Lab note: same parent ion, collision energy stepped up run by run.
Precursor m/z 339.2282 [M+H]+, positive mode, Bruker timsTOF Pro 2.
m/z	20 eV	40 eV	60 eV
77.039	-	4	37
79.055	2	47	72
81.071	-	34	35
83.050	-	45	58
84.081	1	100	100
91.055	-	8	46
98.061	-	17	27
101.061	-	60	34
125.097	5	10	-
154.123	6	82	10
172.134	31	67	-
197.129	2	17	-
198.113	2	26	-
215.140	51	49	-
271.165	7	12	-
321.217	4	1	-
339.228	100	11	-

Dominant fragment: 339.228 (C18H31N2O4+) at low energy, 84.081 (C5H10N+) at high energy.
Dominant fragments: 271.165 C13H23N2O4+; 215.140 C10H19N2O3+; 198.113 C10H16NO3+; 197.129 C10H17N2O2+; 172.134 C9H18NO2+; 154.123 C9H16NO+; 101.061 C5H9O2+; 98.061 C5H8NO+. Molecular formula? C18H30N2O4. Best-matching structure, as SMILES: CC1(C)CN(C(=O)NC2CCOC3(CCC3)C2)CC2(CCOC2)O1.
